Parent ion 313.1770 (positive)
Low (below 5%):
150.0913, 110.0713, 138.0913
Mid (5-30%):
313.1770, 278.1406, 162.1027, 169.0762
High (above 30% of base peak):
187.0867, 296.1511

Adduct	[M+H]+
Formula	C16H20N6O
Smiles	NC(=O)c1cnccc1N1CCC(c2nnc3n2CCC3)CC1
Instrument	Orbitrap ID-X
Collision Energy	30% (normalized)
